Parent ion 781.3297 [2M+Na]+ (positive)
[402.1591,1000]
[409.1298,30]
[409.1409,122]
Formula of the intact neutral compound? C22H22FN3O2. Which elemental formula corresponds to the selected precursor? C44H44F2N6NaO4+. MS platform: Bruker timsTOF Pro 2. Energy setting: 20/40/60 eV combined. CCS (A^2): 260.6.
